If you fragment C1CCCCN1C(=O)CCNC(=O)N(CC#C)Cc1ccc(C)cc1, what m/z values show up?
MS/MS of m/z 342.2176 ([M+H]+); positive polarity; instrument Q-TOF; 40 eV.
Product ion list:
183.1137 | 64 (C9H15N2O2+); 140.1077 | 42 (C8H14NO+); 112.0764 | 14 (C6H10NO+); 105.0705 | 100 (C8H9+); 103.0551 | 2 (C8H7+); 86.0972 | 32 (C5H12N+); 79.0551 | 2 (C6H7+); 77.0397 | 3 (C6H5+)
CCS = 188.0
